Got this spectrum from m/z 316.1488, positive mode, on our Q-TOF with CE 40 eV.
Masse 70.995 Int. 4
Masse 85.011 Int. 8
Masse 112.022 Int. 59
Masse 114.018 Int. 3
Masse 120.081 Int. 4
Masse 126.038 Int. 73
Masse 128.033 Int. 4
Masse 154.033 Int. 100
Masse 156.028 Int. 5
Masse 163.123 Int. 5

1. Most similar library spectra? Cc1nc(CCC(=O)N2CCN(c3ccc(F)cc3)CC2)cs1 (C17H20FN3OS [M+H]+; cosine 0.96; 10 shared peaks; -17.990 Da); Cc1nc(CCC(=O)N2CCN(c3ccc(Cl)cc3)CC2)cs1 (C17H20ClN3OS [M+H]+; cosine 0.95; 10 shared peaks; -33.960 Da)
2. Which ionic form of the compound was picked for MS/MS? [M+H]+
3. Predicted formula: C17H21N3OS
4. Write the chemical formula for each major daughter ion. 163.123 C10H15N2+, 154.033 C7H8NOS+, 126.038 C6H8NS+, 120.081 C8H10N+, 112.022 C5H6NS+
5. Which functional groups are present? amide; aniline nitrogen; benzene ring; piperazine; thiazole
6. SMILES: Cc1nc(CCC(=O)N2CCN(c3ccccc3)CC2)cs1
